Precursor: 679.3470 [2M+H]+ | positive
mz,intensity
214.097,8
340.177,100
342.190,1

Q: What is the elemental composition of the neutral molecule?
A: C18H21N5O2
Q: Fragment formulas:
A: 340.177 C18H22N5O2+; 214.097 C12H12N3O+
Q: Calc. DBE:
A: 11
Q: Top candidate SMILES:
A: O=C(c1cccc2[nH]ncc12)N1CCCC1c1c(C)nn(C)c1OC
Q: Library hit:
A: 4-[2-(5-methoxy-1,3-dimethyl-1H-pyrazol-4-yl)pyrrolidine-1-carbonyl]-1H-indazole
Q: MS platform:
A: Bruker timsTOF Pro 2
Q: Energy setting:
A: 20 eV
Q: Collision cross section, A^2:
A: 252.7
